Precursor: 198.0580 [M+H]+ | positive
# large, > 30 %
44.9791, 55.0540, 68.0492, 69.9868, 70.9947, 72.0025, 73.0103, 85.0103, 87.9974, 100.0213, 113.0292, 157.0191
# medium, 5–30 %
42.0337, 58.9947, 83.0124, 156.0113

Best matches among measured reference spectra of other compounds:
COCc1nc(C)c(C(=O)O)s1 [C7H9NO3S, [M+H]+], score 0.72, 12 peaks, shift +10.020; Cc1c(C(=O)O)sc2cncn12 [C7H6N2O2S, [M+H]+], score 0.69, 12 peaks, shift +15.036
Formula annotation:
C9H11NO2S
Any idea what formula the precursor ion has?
C9H12NO2S+
Fragmentation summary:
157.0191 C6H7NO2S+, 156.0113 C6H6NO2S+, 113.0292 C5H7NS+, 100.0213 C4H6NS+, 55.0540 C4H7+
Any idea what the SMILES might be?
Cc1nc(CC2CC2)sc1C(=O)O
Instrument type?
Orbitrap ID-X
CE:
60% (normalized)
